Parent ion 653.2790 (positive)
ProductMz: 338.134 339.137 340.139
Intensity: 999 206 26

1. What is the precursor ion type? [2M+Na]+
2. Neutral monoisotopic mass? 315.1446
3. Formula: C16H20F3NO2
4. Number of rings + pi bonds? 6
5. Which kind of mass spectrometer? Bruker timsTOF Pro 2
6. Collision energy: 20/40/60 eV combined
7. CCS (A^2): 245.3
